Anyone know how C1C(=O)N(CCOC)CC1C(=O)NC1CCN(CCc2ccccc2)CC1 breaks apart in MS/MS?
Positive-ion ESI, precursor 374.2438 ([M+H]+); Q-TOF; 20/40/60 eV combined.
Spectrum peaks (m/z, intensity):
374.2457 100 [C21H32N3O3+]
105.0702 53 [C8H9+]
188.1438 35 [C13H18N+]
79.0549 5 [C6H7+]
103.0547 5 [C8H7+]
287.1762 4 [C17H23N2O2+]
77.0393 4 [C6H5+]
88.0763 4 [C4H10NO+]
110.0605 4 [C6H8NO+]
186.1281 4 [C13H16N+]
166.0869 3 [C9H12NO2+]
342.2178 3 [C20H28N3O2+]
